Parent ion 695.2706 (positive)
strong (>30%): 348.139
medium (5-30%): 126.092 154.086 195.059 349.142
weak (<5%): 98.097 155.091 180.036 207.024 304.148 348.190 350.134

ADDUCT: [2M+H]+
NEUTRAL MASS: 347.1304
FORMULA: C17H21N3O3S
FRAGMENTS: 195.059 C9H11N2OS+; 154.086 C8H12NO2+; 126.092 C7H12NO+
SMILES: COc1cc2nc(C)sc2cc1NC(=O)CN1CCCCCC1=O
INSTRUMENT: Bruker timsTOF Pro 2
COLLISION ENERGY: 60 eV
CCS: 249.5
